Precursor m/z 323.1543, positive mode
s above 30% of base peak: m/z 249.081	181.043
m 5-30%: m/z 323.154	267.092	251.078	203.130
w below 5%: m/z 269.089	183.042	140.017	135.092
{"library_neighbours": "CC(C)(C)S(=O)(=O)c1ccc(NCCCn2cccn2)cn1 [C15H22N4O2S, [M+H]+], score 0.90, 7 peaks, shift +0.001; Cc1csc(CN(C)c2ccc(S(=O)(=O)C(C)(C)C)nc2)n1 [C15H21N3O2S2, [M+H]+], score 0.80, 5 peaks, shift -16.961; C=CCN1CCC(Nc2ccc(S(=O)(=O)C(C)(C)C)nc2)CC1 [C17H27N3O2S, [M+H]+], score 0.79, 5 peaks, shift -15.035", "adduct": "[M+H]+", "formula": "C15H22N4O2S", "name": "N-methyl-6-(2-methylpropane-2-sulfonyl)-N-[2-(1H-pyrazol-1-yl)ethyl]pyridin-3-amine", "smiles": "CN(CCn1cccn1)c1ccc(S(=O)(=O)C(C)(C)C)nc1", "instrument": "Bruker timsTOF Pro 2", "collision_energy": "20 eV", "ccs": "172.7"}
